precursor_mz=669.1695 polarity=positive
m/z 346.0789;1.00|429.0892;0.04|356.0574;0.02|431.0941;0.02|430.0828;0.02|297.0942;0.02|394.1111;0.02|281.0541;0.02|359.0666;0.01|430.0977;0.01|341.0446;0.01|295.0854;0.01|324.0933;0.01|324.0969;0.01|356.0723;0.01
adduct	[2M+Na]+
neutral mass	323.0904
formula	C15H15F2N3OS
instrument	Bruker timsTOF Pro 2
collision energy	20 eV
ccs	236.7
